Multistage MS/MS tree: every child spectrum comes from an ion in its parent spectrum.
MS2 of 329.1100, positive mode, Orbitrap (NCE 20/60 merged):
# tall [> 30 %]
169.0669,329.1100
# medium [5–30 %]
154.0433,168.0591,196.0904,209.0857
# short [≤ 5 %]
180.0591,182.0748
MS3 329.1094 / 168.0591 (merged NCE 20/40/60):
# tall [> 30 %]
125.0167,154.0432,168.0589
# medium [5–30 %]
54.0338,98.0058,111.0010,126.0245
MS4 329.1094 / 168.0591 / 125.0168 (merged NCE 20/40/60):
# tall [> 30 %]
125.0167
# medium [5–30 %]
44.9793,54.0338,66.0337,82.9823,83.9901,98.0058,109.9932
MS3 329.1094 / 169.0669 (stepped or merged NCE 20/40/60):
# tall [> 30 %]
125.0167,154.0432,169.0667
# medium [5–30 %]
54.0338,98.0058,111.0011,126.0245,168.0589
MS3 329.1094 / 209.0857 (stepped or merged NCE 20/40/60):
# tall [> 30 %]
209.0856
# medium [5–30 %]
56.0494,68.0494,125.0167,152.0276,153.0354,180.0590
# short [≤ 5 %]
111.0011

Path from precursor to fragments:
C13H21N4O2S2+, minus C6H11NO2S gives C7H10N3S+, minus C2H5N gives C5H5N2S+
C13H21N4O2S2+, minus C6H10NO2S gives C7H11N3S+
C13H21N4O2S2+, minus C4H8O2S gives C9H13N4S+
- By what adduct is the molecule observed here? [M+H]+
- Based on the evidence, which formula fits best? C13H20N4O2S2
- Propose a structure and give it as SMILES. CSc1nccc(N2CCCN(S(=O)(=O)C3CC3)CC2)n1
